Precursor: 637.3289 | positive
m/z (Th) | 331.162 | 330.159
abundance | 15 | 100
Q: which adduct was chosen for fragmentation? [2M+Na]+. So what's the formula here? C16H22FN3O2. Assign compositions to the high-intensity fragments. 330.159 C16H22FN3NaO2+. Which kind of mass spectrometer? Bruker timsTOF Pro 2. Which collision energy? 40 eV. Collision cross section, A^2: 259.4.
